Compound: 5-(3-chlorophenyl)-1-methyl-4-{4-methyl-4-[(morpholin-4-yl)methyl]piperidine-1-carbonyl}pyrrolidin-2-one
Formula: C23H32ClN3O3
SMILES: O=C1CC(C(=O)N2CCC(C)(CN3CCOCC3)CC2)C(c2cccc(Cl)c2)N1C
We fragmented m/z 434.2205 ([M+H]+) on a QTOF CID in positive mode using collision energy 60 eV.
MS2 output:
tall, >30%: 154.0425 [C8H9ClN+]
medium, 5-30%: 151.0316 [C9H8Cl+],112.1126 [C7H14N+],100.0764 [C5H10NO+]
short, <5%: 115.0547 [C9H7+],116.0624 [C9H8+]
Collision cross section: 201.7
